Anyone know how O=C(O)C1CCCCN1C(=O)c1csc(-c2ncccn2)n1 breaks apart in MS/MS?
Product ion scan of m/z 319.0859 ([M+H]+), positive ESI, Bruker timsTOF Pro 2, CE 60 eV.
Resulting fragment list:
    79.030:0.20
    84.081:0.04
    107.991:0.04
    118.040:0.08
    123.002:0.57
    135.002:0.13
    162.013:1.00
    190.010:0.57
CCS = 170.3
